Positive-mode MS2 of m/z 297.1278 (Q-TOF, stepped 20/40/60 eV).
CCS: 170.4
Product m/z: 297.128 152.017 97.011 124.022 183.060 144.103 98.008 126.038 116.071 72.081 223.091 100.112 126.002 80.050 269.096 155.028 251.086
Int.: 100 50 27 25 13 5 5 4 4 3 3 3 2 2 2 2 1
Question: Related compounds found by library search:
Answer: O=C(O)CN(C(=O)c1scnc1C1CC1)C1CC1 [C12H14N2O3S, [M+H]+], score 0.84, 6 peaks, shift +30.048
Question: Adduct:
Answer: [M+H]+
Question: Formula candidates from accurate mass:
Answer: C10H19F2N4O2P (-2.9 ppm), C14H20N2O3S (+3.6 ppm), C16H21ClO3 (+8.8 ppm); 33 CHNOPSFCl formulas within 10 ppm
Question: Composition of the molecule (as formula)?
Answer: C14H20N2O3S
Question: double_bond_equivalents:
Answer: 6
Question: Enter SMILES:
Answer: CCOC(=O)C(C)(C)N(C)C(=O)c1scnc1C1CC1
